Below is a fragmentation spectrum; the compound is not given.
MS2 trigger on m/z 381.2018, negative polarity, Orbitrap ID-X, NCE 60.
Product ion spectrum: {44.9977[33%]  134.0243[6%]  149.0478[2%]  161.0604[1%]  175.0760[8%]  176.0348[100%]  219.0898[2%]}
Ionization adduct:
[M+HCOO]-
What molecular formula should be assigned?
C18H28N2O4
Please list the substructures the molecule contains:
amide, ketone, alcohol, secondary amine, benzene ring
Inferred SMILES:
CCCC(=O)Nc1ccc(OCC(O)CNC(C)C)c(C(C)=O)c1
Common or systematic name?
acebutolol
